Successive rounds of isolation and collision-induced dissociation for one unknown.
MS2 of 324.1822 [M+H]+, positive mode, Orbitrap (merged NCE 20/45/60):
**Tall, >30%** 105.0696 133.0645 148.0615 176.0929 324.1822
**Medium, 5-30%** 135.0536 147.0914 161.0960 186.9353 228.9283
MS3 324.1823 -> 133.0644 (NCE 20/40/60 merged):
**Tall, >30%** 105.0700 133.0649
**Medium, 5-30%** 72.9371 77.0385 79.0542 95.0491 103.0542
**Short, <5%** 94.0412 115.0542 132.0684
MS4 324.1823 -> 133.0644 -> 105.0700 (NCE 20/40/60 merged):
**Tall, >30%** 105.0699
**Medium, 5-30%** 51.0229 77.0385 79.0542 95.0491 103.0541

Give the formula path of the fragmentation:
C18H22N5O+ -(C9H13N5)-> C9H9O+ -(CO)-> C8H9+
{"formula": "C18H21N5O", "smiles": "CCOc1ccc2c(c1)CCN(c1ncnc3c1ncn3CC)C2", "name": "6-ethoxy-2-(9-ethyl-9H-purin-6-yl)-1,2,3,4-tetrahydroisoquinoline"}
